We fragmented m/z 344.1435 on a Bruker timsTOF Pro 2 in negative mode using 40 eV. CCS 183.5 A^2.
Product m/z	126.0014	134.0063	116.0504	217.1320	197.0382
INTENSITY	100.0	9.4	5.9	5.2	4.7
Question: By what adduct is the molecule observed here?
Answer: [M-H]-
Question: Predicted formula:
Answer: C18H23N3O2S
Question: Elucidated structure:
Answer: CN(C)C(CNC(=O)CCNC(=O)c1ccsc1)c1ccccc1
